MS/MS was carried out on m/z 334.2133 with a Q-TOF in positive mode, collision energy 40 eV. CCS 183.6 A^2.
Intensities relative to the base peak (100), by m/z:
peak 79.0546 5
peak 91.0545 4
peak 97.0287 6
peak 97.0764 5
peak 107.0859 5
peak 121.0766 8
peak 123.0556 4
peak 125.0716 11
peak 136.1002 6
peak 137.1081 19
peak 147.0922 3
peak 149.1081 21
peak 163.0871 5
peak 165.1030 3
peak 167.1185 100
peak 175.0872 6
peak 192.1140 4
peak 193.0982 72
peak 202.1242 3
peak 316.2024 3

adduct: [M+H]+
formula: C18H27N3O3
smiles: CCn1ccnc1C1OCCC1C(=O)NCC1(C2(O)CCC2)CC1
